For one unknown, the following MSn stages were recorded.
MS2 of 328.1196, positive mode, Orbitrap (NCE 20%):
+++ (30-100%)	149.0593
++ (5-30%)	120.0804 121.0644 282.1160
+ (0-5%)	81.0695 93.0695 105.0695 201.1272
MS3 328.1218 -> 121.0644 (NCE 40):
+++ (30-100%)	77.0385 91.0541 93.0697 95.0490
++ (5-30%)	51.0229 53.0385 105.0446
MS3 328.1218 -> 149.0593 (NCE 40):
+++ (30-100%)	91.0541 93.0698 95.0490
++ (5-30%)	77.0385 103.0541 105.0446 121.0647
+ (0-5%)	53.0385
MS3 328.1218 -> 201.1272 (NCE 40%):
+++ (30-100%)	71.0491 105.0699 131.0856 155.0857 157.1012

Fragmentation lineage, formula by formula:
C15H22NO5S+ -(C7H13NO4S)-> C8H9O+
C15H22NO5S+ -(C6H13NO3S)-> C9H9O2+
Anyone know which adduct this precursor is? [M+H]+. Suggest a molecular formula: C15H21NO5S. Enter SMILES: Cc1cccc(C(NS(=O)(=O)CC2CCCCO2)C(=O)O)c1.
